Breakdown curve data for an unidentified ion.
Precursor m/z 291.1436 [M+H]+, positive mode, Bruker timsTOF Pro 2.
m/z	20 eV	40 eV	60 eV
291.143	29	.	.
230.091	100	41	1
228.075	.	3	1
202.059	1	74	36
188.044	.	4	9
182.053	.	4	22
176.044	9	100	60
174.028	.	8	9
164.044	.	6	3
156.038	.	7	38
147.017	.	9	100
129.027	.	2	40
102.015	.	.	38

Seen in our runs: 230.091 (C10H11F3N3+) tops the low-energy scan, 147.017 (C5H2F3N2+) tops the high-energy scan.
Fragments: 230.091 C10H11F3N3+, 202.059 C8H7F3N3+, 182.053 C8H6F2N3+, 176.044 C6H5F3N3+, 147.017 C5H2F3N2+
Formula: C12H17F3N4O
Smiles: OCCNC1CCN(c2nccc(C(F)(F)F)n2)CC1
